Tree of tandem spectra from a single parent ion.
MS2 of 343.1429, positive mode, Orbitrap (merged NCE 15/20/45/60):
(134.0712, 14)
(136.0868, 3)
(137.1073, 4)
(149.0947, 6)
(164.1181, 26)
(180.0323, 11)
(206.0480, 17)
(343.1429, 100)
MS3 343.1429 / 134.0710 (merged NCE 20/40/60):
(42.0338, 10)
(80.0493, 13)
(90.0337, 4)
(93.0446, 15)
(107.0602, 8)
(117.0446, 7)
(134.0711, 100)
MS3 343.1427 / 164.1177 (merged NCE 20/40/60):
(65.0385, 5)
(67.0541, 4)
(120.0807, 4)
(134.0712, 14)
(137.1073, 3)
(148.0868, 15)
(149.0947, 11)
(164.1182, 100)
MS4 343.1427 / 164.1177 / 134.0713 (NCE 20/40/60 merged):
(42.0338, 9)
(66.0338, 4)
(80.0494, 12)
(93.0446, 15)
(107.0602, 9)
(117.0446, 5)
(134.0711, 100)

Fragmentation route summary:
C17H20ClN6+, minus C10H12ClN3 gives C7H8N3+
C17H20ClN6+, minus C8H6ClN3 gives C9H14N3+, minus C2H6 gives C7H8N3+
- What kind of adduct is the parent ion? [M+H]+
- Provide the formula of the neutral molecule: C17H19ClN6
- Any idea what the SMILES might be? CCc1c(C)ncnc1N1CCN(c2ncc(C#N)cc2Cl)CC1
